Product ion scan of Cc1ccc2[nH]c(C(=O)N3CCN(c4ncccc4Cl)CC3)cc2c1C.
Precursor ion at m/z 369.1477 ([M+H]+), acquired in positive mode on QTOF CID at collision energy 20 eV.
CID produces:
172.077 ; intensité 1000 / 182.049 ; intensité 28 / 196.065 ; intensité 32 / 198.080 ; intensité 334 / 224.059 ; intensité 961 / 369.148 ; intensité 273
